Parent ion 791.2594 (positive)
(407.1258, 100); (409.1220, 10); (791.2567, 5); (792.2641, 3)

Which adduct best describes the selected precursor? [2M+Na]+
Which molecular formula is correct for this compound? C20H21ClN4O2
Q: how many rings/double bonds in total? 12
Instrument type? Bruker timsTOF Pro 2
Collision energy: 20 eV
Collision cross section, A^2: 269.8
